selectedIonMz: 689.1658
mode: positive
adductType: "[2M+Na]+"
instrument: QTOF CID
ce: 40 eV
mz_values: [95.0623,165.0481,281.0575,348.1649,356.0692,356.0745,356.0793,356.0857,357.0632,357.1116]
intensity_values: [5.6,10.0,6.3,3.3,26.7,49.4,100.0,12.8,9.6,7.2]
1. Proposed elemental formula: C12H14F3N5OS
2. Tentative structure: Cc1cnc(CCNC(=O)Nc2cnn(CC(F)(F)F)c2)s1
